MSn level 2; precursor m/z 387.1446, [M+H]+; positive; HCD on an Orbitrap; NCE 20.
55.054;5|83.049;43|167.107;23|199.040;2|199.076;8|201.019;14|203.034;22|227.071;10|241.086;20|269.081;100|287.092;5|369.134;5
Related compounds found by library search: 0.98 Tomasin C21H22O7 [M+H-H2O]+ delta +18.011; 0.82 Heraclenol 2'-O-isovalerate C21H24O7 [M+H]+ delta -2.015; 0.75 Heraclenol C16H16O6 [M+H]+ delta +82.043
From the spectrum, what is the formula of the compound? C21H22O7
Fragment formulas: 269.081 C16H13O4+; 167.107 C10H15O2+; 83.049 C5H7O+
What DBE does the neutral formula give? 11
Top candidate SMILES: CC=C(C)C(=O)OC(C)(C)C(O)COc1c2occc2cc2ccc(=O)oc12
